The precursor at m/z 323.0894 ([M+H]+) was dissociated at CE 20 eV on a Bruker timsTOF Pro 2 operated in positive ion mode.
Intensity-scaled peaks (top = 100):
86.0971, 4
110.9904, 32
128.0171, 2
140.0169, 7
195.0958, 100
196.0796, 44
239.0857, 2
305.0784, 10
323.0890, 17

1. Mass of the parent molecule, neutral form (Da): 322.0810
2. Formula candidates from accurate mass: C15H18N2O2S2 (+3.6 ppm), C13H7FN10 (-5.6 ppm), C8H21ClFN4O2PS (+8.0 ppm), C8H15FN8OS2 (+8.4 ppm); 87 CHNOPSFCl formulas within 10 ppm
3. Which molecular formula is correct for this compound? C15H18N2O2S2
4. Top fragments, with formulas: 305.0784 C15H17N2OS2+, 196.0796 C10H14NOS+, 195.0958 C10H15N2S+, 140.0169 C6H6NOS+, 110.9904 C5H3OS+, 86.0971 C5H12N+
5. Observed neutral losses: H2O (water) to 305.0784
6. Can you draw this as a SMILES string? CC(C)C(CNC(=O)c1cccs1)NC(=O)c1cccs1
